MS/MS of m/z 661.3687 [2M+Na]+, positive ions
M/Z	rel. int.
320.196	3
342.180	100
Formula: C17H25N3O3
Instrument: Bruker timsTOF Pro 2
Collision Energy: 40 eV
Ccs: 240.2
